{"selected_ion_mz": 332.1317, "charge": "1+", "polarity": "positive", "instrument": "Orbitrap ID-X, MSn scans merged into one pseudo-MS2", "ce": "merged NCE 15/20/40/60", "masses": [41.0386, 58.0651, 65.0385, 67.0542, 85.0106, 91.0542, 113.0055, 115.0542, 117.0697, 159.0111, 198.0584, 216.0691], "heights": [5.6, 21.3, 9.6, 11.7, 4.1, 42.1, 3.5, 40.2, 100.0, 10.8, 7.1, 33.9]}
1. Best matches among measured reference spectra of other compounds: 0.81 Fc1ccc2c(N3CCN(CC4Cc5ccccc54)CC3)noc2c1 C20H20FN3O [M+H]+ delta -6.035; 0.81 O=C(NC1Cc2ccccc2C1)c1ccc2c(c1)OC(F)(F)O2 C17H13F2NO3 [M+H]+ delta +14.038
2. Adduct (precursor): [M+H]+
3. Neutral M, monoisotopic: 331.1242
4. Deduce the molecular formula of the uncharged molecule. C18H21NO3S
5. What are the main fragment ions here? 117.0697 C9H9+; 115.0542 C9H7+; 91.0542 C7H7+
6. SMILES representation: C=CCN(C(=O)CC1C=CS(=O)(=O)C1)C1CCc2ccccc21
